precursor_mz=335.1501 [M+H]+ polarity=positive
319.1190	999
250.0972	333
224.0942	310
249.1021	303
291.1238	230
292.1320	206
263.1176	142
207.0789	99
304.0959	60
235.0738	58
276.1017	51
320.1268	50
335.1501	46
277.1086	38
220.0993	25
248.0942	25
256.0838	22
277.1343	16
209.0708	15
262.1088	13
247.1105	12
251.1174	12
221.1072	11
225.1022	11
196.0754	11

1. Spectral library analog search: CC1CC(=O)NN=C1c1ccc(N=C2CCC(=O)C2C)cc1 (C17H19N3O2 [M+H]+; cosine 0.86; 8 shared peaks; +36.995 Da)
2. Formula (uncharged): C19H18N4O2
3. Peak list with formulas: 319.1190 C18H15N4O2+, 291.1238 C17H15N4O+, 263.1176 C17H15N2O+, 250.0972 C15H12N3O+, 224.0942 C14H12N2O+
4. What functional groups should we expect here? lactam; methoxy; benzene ring; imidazole
5. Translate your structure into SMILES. c1cc(-c2nc3ccc(C4=NNC(=O)CC4C)cc3[nH]2)ccc1OC
6. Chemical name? pimobendan
7. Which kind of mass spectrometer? Orbitrap ID-X
8. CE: NCE 60%
